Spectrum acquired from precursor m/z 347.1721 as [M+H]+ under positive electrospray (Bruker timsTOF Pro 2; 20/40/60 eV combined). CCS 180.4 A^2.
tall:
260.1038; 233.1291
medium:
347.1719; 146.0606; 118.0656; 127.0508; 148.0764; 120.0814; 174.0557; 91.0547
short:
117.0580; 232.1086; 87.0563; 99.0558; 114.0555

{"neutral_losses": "C4H9NO (morpholine) to 260.1038", "formula": "C17H22N4O4", "groups": "amide, aniline nitrogen, urea, benzene ring, morpholine", "smiles": "Cc1ccc(C(=O)N2CCOCC2)cc1NCC(=O)N1CCNC1=O"}
